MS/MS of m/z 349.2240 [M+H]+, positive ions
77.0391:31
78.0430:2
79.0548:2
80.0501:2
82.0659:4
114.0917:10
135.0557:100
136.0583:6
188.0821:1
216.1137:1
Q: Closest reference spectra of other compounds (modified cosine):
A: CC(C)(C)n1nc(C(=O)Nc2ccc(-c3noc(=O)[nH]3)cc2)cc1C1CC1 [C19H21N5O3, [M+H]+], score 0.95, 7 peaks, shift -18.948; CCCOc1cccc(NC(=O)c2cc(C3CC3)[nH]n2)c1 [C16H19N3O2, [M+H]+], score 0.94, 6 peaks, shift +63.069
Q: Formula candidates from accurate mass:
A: C18H28N4O3 (+1.7 ppm), C16H33N2O4P (-3.1 ppm), C15H29F5N2O (-9.4 ppm); 22 CHNOPSFCl formulas within 10 ppm
Q: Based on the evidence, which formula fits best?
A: C18H28N4O3
Q: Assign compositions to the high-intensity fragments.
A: 135.0557 C7H7N2O+; 114.0917 C6H12NO+; 82.0659 C5H8N+
Q: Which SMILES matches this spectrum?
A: COCC1(C(N)=O)CCCN1C(=O)c1cc(C2CC2)n(C(C)(C)C)n1
Q: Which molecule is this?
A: 1-(1-tert-butyl-5-cyclopropyl-1H-pyrazole-3-carbonyl)-2-(methoxymethyl)pyrrolidine-2-carboxamide
Q: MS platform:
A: Bruker timsTOF Pro 2
Q: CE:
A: 60 eV
Q: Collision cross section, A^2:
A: 187.4
